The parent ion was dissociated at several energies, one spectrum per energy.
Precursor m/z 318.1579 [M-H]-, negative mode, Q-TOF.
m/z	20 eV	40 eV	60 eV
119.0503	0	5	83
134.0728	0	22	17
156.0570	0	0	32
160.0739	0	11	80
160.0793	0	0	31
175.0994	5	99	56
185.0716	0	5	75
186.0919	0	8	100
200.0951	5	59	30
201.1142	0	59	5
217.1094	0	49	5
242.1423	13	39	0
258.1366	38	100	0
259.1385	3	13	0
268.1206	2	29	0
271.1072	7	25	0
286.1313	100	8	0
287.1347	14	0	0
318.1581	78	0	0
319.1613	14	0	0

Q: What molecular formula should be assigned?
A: C15H21N5O3
Q: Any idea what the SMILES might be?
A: COC(=O)C(C)(C)NC(=O)c1cc(-c2c(C)nn(C)c2C)n[nH]1
